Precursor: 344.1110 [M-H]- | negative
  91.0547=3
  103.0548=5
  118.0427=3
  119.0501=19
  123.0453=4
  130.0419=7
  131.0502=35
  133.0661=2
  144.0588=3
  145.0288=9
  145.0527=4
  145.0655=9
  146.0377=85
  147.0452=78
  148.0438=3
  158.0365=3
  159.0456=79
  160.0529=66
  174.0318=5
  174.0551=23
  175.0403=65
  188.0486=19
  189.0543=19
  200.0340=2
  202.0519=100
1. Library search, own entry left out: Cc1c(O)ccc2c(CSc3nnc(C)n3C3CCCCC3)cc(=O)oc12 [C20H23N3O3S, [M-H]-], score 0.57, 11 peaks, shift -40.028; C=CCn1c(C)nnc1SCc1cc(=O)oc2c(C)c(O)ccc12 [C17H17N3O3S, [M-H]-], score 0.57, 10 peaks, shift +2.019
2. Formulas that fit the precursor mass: C10H19F3N5O3P (+1.5 ppm), C19H17F2NO3 (+1.8 ppm), C13H19N3O8 (+3.1 ppm), C12H20FN7S2 (-6.6 ppm), C25H15NO (+8.4 ppm); 68 CHNOPSFCl formulas within 10 ppm
3. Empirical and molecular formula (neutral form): C19H17F2NO3
4. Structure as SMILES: Cc1c(O)ccc2c(CNC(C)c3ccc(F)c(F)c3)cc(=O)oc12
5. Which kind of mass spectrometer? Bruker timsTOF Pro 2
6. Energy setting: 60 eV
7. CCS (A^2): 183.1
